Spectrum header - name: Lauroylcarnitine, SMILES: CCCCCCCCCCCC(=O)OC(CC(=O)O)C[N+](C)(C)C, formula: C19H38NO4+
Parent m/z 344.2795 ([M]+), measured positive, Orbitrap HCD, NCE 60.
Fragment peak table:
Major (>30%): [85.0282 [C4H5O2+]]
Moderate (5-30%): [60.0806 [C3H10N+]]
Minor (<5%): [57.0698 [C4H9+],57.0334 [C3H5O+]]
